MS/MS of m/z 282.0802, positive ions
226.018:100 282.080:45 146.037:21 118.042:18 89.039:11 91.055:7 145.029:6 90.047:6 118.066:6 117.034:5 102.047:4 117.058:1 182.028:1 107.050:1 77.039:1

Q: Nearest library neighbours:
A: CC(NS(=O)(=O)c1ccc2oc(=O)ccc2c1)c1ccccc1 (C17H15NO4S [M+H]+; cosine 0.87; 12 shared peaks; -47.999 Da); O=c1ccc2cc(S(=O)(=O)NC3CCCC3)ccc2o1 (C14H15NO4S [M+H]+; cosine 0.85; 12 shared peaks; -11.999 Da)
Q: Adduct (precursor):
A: [M+H]+
Q: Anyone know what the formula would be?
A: C13H15NO4S
Q: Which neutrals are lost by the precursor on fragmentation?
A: C4H8 (butene) to 226.018
Q: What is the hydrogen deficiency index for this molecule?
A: 7
Q: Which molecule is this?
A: N-tert-butyl-2-oxo-2H-chromene-6-sulfonamide
Q: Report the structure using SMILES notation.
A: CC(C)(C)NS(=O)(=O)c1ccc2oc(=O)ccc2c1
Q: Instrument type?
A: Bruker timsTOF Pro 2
Q: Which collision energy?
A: 20/40/60 eV combined
Q: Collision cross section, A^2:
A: 166.3
